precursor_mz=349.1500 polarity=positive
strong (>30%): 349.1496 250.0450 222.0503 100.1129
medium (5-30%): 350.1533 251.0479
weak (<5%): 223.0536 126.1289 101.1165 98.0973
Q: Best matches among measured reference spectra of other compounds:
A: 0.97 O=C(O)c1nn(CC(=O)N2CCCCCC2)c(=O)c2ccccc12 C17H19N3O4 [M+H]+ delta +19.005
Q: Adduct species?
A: [M+H]+
Q: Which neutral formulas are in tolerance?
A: C9H23ClF2N8S (+1.2 ppm), C17H21FN4OS (+2.0 ppm), C10H25ClN4O7 (+4.4 ppm), C19H19F3N2O (-6.4 ppm); 69 CHNOPSFCl formulas within 10 ppm
Q: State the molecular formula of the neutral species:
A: C17H21FN4OS
Q: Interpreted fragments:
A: 250.0450 C11H9FN3OS+, 222.0503 C10H9FN3S+, 100.1129 C6H14N+
Q: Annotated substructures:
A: amide, thioether, benzene ring, piperidine, aryl fluoride
Q: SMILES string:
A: CC1CCN(C(=O)C(C)Sc2nc(-c3ccccc3F)n[nH]2)CC1
Q: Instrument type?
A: Bruker timsTOF Pro 2
Q: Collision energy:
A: 20 eV
Q: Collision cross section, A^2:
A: 183.0
